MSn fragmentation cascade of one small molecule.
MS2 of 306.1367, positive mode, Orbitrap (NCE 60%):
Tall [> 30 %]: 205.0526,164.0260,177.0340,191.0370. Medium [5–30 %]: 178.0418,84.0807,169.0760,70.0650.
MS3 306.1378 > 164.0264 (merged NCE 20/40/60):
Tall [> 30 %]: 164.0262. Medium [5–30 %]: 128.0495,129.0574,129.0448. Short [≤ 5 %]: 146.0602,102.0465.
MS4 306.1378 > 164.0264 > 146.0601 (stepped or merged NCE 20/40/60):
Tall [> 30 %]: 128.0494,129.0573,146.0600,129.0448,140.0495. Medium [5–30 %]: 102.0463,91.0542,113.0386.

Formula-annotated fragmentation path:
C16H21ClN3O+ -(C7H14N2O)-> C9H7ClN+
Question: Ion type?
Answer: [M+H]+
Question: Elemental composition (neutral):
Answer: C16H20ClN3O
Question: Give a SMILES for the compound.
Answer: c1c(Cl)ccc2c(N3CCN(CCCO)CC3)ccnc12
